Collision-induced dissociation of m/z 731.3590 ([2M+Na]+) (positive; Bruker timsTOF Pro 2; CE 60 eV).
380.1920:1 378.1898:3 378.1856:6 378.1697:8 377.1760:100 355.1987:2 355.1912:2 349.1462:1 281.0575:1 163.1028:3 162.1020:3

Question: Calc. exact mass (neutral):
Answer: 354.1856
Question: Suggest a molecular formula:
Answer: C20H23FN4O
Question: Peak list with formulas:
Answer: 162.1020 C9H12N3+
Question: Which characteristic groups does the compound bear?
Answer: amide, benzene ring, piperidine, pyrimidine, aryl fluoride
Question: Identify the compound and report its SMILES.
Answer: n1cccnc1N1CCCC(NC(=O)C2(c3cccc(F)c3)CCC2)C1
Question: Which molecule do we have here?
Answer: 1-(3-fluorophenyl)-N-[1-(pyrimidin-2-yl)piperidin-3-yl]cyclobutane-1-carboxamide
